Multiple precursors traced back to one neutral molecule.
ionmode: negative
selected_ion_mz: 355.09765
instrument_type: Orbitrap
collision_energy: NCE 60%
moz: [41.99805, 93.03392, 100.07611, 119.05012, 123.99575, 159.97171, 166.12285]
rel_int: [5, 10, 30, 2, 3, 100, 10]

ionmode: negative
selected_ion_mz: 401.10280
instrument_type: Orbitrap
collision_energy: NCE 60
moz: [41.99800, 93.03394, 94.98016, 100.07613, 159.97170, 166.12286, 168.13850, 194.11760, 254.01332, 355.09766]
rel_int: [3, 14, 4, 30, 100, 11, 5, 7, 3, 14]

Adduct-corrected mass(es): 356.1049 from 355.09765 as [M-H]-, 356.1046 from 401.10280 as [M+HCOO]-.
Question: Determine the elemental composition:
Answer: C17H22Cl2N2O2
Question: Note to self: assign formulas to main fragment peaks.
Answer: from the [M-H]- precursor, 166.12285 C10H16NO-, 159.97171 C6H4Cl2N-, 100.07611 C5H10NO-, 93.03392 C6H5O-, 41.99805 CNO-
Question: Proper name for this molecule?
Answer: N-(3,4-dichlorophenyl)-1-(2,2-dimethylpropanoyl)piperidine-4-carboxamide
Question: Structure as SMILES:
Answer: CC(C)(C)C(=O)N1CCC(C(=O)Nc2ccc(Cl)c(Cl)c2)CC1
